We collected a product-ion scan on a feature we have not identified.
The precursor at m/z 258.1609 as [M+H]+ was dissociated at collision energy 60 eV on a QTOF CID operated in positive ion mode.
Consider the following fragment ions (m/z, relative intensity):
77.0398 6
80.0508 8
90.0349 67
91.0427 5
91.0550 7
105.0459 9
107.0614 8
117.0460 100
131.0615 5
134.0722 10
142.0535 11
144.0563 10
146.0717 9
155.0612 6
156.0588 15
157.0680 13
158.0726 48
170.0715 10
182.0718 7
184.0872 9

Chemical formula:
C15H19N3O
Top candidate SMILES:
Cc1ccc(C#N)nc1N1CC(C)OC(C2CC2)C1
Which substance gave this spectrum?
6-(2-cyclopropyl-6-methylmorpholin-4-yl)-5-methylpyridine-2-carbonitrile
